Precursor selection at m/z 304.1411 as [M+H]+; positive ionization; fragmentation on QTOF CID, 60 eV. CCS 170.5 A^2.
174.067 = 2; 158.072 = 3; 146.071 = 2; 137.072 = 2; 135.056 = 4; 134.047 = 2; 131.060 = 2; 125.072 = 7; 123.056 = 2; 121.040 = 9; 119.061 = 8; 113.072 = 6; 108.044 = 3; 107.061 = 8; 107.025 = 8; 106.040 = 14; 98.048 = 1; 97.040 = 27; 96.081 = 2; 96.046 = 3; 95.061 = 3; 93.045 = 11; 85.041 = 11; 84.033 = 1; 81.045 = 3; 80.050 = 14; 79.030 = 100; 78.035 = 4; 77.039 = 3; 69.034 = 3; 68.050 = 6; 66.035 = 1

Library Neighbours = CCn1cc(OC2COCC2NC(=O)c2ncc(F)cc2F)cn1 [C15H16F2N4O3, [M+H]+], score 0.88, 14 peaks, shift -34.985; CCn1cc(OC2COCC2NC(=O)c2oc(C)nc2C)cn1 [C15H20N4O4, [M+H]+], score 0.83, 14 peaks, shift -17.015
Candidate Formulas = C14H17N5O3 (+2.3 ppm), C12H14FN9 (-5.9 ppm), C9H17F4N5O2 (+6.6 ppm), C9H23F2N5S2 (-8.2 ppm); 29 CHNOPSFCl formulas within 10 ppm
Formula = C14H17N5O3
Smiles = CCn1cc(OC2COCC2NC(=O)c2cnccn2)cn1
